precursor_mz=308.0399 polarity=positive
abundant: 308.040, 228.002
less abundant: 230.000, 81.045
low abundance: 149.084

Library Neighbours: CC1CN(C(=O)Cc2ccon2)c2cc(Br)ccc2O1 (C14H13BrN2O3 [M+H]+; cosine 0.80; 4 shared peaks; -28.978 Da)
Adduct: [M+H]+
Formula: C13H14BrN3O
Smiles: Brc1ccc2c(c1)CN(Cc1c[nH]cn1)CCO2
Instrument: Bruker timsTOF Pro 2
Collision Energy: 20 eV
Ccs: 161.1
